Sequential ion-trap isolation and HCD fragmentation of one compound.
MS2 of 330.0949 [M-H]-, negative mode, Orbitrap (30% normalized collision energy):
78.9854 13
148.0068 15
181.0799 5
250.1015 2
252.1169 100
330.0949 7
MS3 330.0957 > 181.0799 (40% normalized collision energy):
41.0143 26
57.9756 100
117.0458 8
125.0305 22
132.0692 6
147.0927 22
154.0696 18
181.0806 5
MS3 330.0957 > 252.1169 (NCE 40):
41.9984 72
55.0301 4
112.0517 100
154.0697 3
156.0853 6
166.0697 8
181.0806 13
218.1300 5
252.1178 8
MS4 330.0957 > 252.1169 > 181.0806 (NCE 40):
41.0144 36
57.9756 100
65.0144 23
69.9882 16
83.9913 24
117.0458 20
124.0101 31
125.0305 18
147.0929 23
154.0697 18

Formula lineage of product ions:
C13H20N3O3S2- -(C4H7NO3S)-> C9H13N2S-
C13H20N3O3S2- -(CH2O2S)-> C12H18N3OS- -(C3H5NO)-> C9H13N2S-
Q: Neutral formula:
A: C13H21N3O3S2
Q: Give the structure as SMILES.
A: CCC1CCc2nc(NC(=O)CN(C)S(C)(=O)=O)sc2C1
